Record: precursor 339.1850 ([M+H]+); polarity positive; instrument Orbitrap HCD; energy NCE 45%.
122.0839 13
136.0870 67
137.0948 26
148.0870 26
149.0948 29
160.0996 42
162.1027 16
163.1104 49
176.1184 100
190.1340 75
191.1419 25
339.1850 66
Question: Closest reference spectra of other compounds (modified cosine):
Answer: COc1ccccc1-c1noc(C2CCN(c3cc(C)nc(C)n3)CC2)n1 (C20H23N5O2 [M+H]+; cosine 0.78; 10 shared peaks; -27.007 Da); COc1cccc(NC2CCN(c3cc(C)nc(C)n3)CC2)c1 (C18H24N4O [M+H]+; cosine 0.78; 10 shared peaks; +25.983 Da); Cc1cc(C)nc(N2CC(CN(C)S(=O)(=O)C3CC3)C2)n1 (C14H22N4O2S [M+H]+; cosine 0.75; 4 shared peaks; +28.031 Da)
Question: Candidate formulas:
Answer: C16H26N4O2S (+0.2 ppm), C9H26N10S2 (-1.8 ppm), C13H24F6N2O (-4.6 ppm); 18 CHNOPSFCl formulas within 5 ppm
Question: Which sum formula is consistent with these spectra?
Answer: C16H26N4O2S
Question: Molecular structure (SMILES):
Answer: Cc1ncnc(N2CCC(S(=O)(=O)N3CCCCC3)CC2)c1C
